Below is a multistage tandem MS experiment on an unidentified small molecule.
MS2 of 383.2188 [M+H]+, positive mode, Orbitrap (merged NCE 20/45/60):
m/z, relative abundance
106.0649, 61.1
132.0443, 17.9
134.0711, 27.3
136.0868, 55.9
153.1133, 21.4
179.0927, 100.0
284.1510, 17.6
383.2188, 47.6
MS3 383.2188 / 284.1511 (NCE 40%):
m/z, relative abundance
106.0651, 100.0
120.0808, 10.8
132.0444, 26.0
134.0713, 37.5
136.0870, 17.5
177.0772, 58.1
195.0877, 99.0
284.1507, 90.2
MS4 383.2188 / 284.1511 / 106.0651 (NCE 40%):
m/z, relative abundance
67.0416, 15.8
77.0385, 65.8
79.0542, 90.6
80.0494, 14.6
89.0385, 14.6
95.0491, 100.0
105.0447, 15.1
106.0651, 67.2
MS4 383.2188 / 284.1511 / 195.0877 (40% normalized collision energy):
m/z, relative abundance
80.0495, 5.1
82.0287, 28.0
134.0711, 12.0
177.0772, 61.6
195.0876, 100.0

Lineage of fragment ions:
C20H27N6O2+, minus C5H9NO gives C15H18N5O+, minus C8H10N4O gives C7H8N+
1. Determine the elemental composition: C20H26N6O2
2. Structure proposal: O=C1CCCCN1Cc1cccc(NC(=O)NC2CCc3nnc(C)n3C2)c1
